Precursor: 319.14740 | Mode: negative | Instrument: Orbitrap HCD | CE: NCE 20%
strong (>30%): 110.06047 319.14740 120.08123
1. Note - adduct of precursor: [M-H]-
2. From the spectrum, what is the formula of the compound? C17H24N2O2S
3. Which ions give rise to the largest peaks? 120.08123 C8H10N-, 110.06047 C6H8NO-
4. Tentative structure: CCOC(=O)C1CCCN(C(=S)Nc2cc(C)cc(C)c2)C1
